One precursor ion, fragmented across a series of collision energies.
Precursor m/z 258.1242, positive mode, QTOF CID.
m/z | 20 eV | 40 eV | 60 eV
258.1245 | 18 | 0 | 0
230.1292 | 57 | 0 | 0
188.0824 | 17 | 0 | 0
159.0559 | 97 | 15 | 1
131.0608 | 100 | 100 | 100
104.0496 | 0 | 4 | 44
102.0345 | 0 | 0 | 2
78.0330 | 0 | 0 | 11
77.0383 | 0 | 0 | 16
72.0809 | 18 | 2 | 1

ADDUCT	[M+H-NH3]+
FORMULA	C14H18N4O2
SMILES	CC(C)(CNC(=O)Cc1c[nH]c2ncccc12)C(N)=O
